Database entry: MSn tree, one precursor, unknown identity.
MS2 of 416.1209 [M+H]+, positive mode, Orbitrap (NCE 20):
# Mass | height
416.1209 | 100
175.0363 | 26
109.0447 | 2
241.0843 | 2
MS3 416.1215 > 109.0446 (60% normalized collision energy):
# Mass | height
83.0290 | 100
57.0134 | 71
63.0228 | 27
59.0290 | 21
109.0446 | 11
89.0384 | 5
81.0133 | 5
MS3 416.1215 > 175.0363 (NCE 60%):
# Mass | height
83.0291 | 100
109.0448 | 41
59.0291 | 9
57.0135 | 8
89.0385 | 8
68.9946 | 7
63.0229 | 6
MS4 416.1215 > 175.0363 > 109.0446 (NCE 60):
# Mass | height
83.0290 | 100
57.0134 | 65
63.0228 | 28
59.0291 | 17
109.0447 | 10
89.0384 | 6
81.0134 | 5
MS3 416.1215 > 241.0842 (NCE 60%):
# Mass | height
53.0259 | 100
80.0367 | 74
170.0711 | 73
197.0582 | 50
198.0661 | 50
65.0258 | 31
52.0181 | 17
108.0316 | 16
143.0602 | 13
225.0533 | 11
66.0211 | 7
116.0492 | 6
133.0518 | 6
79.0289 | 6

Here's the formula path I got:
C21H17F3N3O3+ -(C13H11N3O2)-> C8H6F3O+
formula	C21H16F3N3O3
smiles	COc1cccc(-c2cc3c(=O)n(Cc4ccccc4OC(F)(F)F)ccn3n2)c1
name	2-(3-methoxyphenyl)-5-{[2-(trifluoromethoxy)phenyl]methyl}-4H,5H-pyrazolo[1,5-a]pyrazin-4-one
